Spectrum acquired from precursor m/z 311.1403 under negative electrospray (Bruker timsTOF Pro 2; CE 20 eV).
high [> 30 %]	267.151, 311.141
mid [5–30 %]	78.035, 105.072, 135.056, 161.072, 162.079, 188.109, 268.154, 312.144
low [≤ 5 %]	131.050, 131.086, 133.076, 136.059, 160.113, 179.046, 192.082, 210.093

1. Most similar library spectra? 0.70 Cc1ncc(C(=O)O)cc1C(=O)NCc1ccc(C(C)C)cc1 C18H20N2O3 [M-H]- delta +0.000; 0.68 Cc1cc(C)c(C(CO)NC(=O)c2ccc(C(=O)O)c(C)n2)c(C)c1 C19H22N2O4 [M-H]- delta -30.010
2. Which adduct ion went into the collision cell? [M-H]-
3. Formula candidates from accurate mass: C18H20N2O3 (+0.6 ppm), C13H23F3N2OS (-2.4 ppm), C15H27ClF2S (-4.6 ppm), C11H17FN8O2 (+5.5 ppm), C16H17FN6 (-7.4 ppm); 38 CHNOPSFCl formulas within 10 ppm
4. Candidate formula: C18H20N2O3
5. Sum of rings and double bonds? 10
6. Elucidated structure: c1(C(=O)O)cc(C(=O)N(C)C(C)Cc2ccccc2C)ccn1
